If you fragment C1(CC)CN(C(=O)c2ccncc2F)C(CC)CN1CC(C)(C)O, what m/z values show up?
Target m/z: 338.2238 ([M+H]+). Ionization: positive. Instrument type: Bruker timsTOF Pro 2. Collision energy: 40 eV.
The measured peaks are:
72.0808 [0.03] [C4H10N+] 84.0807 [0.06] [C5H10N+] 96.0243 [0.05] [C5H3FN+] 124.0197 [1.00] [C6H3FNO+] 126.1280 [0.14] [C8H16N+] 141.0462 [0.08] [C6H6FN2O+]
153.0463 [0.06] [C7H6FN2O+] 177.0826 [0.04] [C10H10FN2+] 195.0932 [0.23] [C10H12FN2O+] 207.0939 [0.02] [C11H12FN2O+] 249.1402 [0.82] [C14H18FN2O+] 320.2129 [0.11] [C18H27FN3O+]
